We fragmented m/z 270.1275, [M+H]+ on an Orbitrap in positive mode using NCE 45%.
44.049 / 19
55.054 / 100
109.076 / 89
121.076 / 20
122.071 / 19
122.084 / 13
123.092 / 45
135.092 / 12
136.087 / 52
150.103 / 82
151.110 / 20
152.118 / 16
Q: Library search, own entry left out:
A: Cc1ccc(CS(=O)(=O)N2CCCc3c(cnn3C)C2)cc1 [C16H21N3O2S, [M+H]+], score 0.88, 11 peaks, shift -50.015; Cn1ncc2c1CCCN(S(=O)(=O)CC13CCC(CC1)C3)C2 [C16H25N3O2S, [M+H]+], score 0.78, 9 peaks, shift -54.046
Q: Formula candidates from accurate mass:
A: C12H16F5N (-0.2 ppm), C12H19N3O2S (+1.6 ppm), C10H21FNO4P (+3.7 ppm), C10H24NO3PS (-4.6 ppm), C7H20ClN7S (+4.8 ppm); 10 CHNOPSFCl formulas within 5 ppm
Q: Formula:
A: C12H19N3O2S
Q: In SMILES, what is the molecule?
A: C=CCCS(=O)(=O)N1CCCc2c(cnn2C)C1
